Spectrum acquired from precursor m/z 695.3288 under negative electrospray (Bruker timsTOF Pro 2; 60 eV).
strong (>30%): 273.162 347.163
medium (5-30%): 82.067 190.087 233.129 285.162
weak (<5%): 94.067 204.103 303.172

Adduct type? [2M-H]-
What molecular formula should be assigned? C18H24N2O5
Anyone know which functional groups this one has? carboxylic acid, amide, methoxy, tertiary amine, benzene ring, piperazine
Report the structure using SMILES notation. COCc1ccc(C(=O)N2CCN(C3(C(=O)O)CCOC3)CC2)cc1
Which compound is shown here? 3-{4-[4-(methoxymethyl)benzoyl]piperazin-1-yl}oxolane-3-carboxylic acid
